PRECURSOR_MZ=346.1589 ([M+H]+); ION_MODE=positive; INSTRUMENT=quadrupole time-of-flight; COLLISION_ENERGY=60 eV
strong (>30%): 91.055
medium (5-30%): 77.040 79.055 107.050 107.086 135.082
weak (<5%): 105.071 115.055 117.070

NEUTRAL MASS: 345.1511
PRECURSOR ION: C18H24N3O2S+
FRAGMENTS: 135.082 C9H11O+, 117.070 C9H9+, 115.055 C9H7+, 107.086 C8H11+, 107.050 C7H7O+, 91.055 C7H7+, 79.055 C6H7+, 77.040 C6H5+
DIAGNOSTIC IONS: 91.055 = benzyl/tropylium, 77.040 = phenyl
FORMULA: C18H23N3O2S
RDBE: 9
GROUPS: amide; tertiary amine; benzene ring; piperazine; thiazole
SMILES: CCOc1ccccc1CN1CCN(C(=O)c2cscn2)C(C)C1
NAME: 4-[(2-ethoxyphenyl)methyl]-2-methyl-1-(1,3-thiazole-4-carbonyl)piperazine
